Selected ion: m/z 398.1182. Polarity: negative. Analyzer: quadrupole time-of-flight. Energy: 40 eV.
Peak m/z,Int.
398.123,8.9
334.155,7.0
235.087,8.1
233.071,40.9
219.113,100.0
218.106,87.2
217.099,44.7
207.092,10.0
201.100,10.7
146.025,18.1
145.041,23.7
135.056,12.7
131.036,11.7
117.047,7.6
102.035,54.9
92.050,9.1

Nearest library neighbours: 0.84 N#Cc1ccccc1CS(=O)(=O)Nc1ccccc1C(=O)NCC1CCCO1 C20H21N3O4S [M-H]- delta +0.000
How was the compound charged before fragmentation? [M-H]-
Molecular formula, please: C20H21N3O4S
Ion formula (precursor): C20H20N3O4S-
What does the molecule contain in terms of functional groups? amide, aniline nitrogen, nitrile, sulfonamide, benzene ring
Annotation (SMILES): N#Cc1ccc(CS(=O)(=O)Nc2ccccc2C(=O)NCC2CCCO2)cc1
